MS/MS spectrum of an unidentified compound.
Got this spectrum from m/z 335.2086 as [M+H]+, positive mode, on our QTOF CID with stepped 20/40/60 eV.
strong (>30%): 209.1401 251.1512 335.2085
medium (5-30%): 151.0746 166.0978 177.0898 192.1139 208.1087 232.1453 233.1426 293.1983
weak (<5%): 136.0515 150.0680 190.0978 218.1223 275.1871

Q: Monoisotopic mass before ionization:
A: 334.2005
Q: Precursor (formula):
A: C17H27N4O3+
Q: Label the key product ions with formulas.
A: 251.1512 C12H19N4O2+, 209.1401 C10H17N4O+, 166.0978 C8H12N3O+
Q: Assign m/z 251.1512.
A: C12H19N4O2+
Q: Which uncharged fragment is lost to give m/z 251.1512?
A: C5H8O
Q: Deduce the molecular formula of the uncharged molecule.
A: C17H26N4O3
Q: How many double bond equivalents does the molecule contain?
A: 7
Q: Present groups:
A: amide; methoxy; pyridine; piperazine
Q: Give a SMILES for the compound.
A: COc1ccc(NC(=O)CC(C)C)c(N2CCN(C(C)=O)CC2)n1
